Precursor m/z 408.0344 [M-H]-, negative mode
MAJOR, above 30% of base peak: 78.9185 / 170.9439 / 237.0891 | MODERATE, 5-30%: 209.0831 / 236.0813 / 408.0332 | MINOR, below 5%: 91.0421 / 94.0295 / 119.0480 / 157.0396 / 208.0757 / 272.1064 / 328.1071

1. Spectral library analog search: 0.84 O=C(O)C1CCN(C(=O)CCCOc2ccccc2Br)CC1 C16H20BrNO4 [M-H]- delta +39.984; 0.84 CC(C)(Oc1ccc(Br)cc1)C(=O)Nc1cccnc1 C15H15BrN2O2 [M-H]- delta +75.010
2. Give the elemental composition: C20H16BrN3O2
3. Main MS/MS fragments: 237.0891 C14H11N3O-; 236.0813 C14H10N3O-; 209.0831 C14H11NO-; 208.0757 C14H10NO-; 78.9185 Br-
4. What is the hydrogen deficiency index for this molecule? 14
5. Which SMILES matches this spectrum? c1(Br)ccccc1OCc1ccc(C(=O)NN=Cc2ccncc2)cc1
6. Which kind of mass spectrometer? Orbitrap ID-X
7. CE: stepped or merged NCE 20/30/60
